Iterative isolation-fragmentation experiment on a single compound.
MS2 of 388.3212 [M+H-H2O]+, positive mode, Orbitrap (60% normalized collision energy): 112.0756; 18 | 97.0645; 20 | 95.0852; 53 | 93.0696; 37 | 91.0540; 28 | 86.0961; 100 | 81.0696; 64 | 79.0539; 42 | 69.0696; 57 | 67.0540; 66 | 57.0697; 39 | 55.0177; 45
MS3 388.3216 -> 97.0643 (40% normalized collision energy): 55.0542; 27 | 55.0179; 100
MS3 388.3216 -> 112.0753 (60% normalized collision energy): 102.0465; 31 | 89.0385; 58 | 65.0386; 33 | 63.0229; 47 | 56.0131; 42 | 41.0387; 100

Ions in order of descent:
C25H42NO2+ -(C19H33NO)-> C6H9O+
C25H42NO2+ -(C19H32O)-> C6H10NO+
Q: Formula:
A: C25H43NO3
Q: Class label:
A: Organoheterocyclic compounds > Piperidines > N-acylpiperidines
Q: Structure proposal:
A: CCCCCC=CC(CCCCCCCC=CC=CC(=O)N1CCCCC1)OO
